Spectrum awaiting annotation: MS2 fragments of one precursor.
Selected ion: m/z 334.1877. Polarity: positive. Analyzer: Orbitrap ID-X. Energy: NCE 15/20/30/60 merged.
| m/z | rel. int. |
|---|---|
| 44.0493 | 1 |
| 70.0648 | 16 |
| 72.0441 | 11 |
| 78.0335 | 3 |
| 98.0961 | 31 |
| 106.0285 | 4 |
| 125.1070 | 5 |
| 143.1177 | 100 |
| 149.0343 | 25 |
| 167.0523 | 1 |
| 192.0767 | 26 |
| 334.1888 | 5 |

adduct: [M+H]+
fragments: 192.0767 C9H10N3O2+; 149.0343 C7H5N2O2+; 143.1177 C7H15N2O+; 98.0961 C6H12N+; 70.0648 C4H8N+
formula: C16H23N5O3
rdbe: 8
groups: amide; lactam; urea; pyridine
smiles: CCN1CCCC(NC(=O)Nc2ccc(C(=O)N(C)C)cn2)C1=O
